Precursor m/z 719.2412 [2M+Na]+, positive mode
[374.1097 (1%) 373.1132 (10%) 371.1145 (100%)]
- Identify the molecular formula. C16H20N4O3S
- Instrument: Bruker timsTOF Pro 2
- CE: 20/40/60 eV combined
- Collision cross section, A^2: 260.1
